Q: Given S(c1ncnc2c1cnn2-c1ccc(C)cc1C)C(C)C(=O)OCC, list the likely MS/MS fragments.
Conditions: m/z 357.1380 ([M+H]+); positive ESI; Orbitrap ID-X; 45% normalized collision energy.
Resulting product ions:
**BIG PEAKS [over 30%]** 230.0749, 257.0858 [C13H13N4S+], 283.1016 [C15H15N4S+]
**MID-SIZE PEAKS [5 to 30%]** 105.0699 [C8H9+], 213.0484, 241.0547 [C12H9N4S+], 252.1373, 255.0701 [C13H11N4S+], 256.0789, 311.0966 [C16H15N4OS+], 329.1068 [C16H17N4O2S+], 357.1378 [C18H21N4O2S+]
